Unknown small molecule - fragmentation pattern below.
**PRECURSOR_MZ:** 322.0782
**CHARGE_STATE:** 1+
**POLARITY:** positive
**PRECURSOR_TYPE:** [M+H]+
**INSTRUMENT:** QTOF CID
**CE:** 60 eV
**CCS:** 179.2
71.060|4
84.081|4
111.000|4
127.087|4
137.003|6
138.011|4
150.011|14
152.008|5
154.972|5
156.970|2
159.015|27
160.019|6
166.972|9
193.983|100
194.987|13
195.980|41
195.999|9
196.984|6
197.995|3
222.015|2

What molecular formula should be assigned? C15H16ClN3OS. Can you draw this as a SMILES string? CC1CNCCN1C(=O)c1cnc(-c2ccccc2Cl)s1.
